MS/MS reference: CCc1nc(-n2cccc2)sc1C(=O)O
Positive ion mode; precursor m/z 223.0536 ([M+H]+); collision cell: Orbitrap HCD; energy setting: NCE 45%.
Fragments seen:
# Mass  Abundance  ion
44.9795  16
53.0387  7
72.0028  11
85.0107  22
87.0264  14
93.0448  100
110.0060  11  C5H4NS+
123.0139  11  C6H5NS+
164.0405  68  C8H8N2S+
179.0641  36  C9H11N2S+
208.0305  11  C9H8N2O2S+
223.0540  17  C10H11N2O2S+
